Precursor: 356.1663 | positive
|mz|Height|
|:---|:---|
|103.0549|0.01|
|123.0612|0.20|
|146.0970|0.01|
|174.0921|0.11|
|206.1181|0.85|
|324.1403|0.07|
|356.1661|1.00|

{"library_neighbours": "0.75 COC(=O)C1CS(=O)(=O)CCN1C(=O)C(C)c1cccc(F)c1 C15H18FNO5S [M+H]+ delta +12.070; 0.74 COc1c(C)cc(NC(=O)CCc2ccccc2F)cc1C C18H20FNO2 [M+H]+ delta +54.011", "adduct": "[M+H]+", "formula": "C21H22FNO3", "fragments": "324.1403 C20H19FNO2+; 206.1181 C12H16NO2+; 123.0612 C8H8F+", "neutral_losses": "CH4O (methanol) to 324.1403", "smiles": "COC(=O)C1CN(C(=O)C(C)c2cccc(F)c2)CC1c1ccccc1", "instrument": "Bruker timsTOF Pro 2", "collision_energy": "20 eV", "ccs": "183.7"}
